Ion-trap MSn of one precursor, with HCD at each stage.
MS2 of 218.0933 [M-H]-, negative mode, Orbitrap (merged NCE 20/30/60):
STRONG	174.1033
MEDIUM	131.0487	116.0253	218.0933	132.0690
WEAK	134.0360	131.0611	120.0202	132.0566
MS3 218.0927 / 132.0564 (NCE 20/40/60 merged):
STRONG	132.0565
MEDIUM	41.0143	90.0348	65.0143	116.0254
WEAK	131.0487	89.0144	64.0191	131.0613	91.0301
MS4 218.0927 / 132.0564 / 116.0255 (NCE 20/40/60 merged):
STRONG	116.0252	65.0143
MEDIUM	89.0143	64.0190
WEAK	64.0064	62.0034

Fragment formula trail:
C11H12N3O2-, minus C4H6O2 gives C7H6N3-, minus CH4 gives C6H2N3-
- Give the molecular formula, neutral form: C11H13N3O2
- Report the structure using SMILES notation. Cc1cc(C(=O)O)c2cnn(C(C)C)c2n1
- What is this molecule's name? 1-Isopropyl-6-methyl-1H-pyrazolo[3,4-b]pyridine-4-carboxylic acid
